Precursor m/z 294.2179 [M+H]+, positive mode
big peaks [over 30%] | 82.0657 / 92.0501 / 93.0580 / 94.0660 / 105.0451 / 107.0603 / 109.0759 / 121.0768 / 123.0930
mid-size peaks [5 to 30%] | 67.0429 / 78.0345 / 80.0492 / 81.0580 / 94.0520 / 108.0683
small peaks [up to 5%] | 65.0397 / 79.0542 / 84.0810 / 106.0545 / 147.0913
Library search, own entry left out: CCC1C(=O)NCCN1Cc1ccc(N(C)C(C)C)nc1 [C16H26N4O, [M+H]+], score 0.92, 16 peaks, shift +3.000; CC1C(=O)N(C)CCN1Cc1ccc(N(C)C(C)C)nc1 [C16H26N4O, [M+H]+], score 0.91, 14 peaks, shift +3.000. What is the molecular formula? C16H27N3O2. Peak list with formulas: 121.0768 C7H9N2+, 109.0759 C6H9N2+, 93.0580 C6H7N+. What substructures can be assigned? alcohol; methoxy; tertiary amine; pyridine; pyrrolidine. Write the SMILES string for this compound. COC1CC(CO)N(Cc2ccc(N(C)C(C)C)nc2)C1. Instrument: Bruker timsTOF Pro 2. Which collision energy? 60 eV. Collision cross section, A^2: 177.3.
